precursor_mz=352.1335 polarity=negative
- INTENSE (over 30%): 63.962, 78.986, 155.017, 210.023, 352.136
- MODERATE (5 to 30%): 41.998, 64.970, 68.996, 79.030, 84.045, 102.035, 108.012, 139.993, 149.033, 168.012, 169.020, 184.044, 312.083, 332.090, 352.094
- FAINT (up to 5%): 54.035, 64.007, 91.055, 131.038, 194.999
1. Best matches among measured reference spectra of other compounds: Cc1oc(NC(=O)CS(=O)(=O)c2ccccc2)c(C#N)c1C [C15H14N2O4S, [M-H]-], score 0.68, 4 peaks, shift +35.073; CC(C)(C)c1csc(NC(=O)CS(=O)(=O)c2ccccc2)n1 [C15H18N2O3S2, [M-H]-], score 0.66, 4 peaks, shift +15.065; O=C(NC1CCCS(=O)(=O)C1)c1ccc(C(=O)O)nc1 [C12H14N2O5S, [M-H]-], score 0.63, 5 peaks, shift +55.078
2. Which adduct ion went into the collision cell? [M-H]-
3. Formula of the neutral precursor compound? C16H23N3O4S
4. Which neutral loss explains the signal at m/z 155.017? C9H15N3O2
5. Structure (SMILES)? CC(CN1CCCC1=O)NC(=O)NCc1ccc(S(C)(=O)=O)cc1
6. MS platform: Orbitrap ID-X, MSn scans merged into one pseudo-MS2
7. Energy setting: NCE 20/30/40/60 merged
